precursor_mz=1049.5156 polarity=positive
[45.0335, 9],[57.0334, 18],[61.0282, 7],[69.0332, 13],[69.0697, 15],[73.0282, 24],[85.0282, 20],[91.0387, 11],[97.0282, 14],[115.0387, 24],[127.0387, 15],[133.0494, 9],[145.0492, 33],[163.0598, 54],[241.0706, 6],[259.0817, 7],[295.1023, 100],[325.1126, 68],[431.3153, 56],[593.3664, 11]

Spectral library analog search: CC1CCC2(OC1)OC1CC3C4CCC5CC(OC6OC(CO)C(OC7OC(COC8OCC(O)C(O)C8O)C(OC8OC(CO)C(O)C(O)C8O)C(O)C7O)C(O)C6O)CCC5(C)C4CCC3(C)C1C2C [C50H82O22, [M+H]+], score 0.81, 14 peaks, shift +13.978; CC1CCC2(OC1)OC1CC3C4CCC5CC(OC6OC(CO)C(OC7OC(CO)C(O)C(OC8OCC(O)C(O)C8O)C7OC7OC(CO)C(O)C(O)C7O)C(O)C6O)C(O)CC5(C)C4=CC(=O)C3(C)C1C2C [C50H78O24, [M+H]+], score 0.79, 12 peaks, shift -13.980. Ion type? [M+H]+. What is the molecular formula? C50H80O23. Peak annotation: 431.3153 C27H43O4+; 325.1126 C12H21O10+; 163.0598 C6H11O5+. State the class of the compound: Lipids and lipid-like molecules > Steroids and steroid derivatives. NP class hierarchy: Terpenoids; Steroids; Spirostane steroids. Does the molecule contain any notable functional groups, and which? ketone; alcohol; glycoside; steroid-type tetracycle. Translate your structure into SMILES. CC1CCC2(OC1)OC1CC3C4CCC5CC(OC6OC(CO)C(OC7OC(CO)C(O)C(OC8OCC(O)C(O)C8O)C7OC7OC(CO)C(O)C(O)C7O)C(O)C6O)CCC5(C)C4CC(=O)C3(C)C1C2C. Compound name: Terrestrosin D. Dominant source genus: Tribulus. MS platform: Orbitrap ID-X, MSn scans merged into one pseudo-MS2. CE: merged NCE 15/20/40/60.
